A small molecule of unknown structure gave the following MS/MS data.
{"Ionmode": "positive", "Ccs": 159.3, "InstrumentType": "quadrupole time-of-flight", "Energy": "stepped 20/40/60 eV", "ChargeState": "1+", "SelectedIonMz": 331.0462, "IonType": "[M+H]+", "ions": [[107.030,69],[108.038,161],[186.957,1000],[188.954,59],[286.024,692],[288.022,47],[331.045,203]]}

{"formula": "C13H16BrFN2O2", "smiles": "C1COC(C)C(C(N)=O)N1Cc1cc(F)ccc1Br", "name": "(2R,3S)-4-[(2-bromo-5-fluorophenyl)methyl]-2-methylmorpholine-3-carboxamide"}
